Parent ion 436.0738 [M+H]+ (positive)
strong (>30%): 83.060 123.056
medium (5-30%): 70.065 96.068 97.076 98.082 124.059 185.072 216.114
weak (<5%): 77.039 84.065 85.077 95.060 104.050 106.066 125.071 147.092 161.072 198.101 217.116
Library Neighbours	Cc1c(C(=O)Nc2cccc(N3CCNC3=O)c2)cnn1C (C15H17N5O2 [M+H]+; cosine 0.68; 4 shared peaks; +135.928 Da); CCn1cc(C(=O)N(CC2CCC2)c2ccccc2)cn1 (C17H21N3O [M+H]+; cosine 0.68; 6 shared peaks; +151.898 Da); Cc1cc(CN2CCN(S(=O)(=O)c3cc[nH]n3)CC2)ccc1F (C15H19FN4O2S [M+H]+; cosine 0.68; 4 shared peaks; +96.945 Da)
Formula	C19H18ClN3O5S
Fragments	147.092 C9H11N2+; 123.056 C6H7N2O+; 83.060 C4H7N2+
Groups	carboxylic acid, sulfonamide, benzene ring, pyrazole, aryl chloride
Smiles	Cc1c(N(C)S(=O)(=O)c2ccc(Cl)c(C(=O)O)c2)c(=O)n(-c2ccccc2)n1C
Name	2-chloro-5-[(1,5-dimethyl-3-oxo-2-phenyl-2,3-dihydro-1H-pyrazol-4-yl)(methyl)sulfamoyl]benzoic acid
Instrument	Bruker timsTOF Pro 2
Collision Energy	60 eV
Ccs	190.0
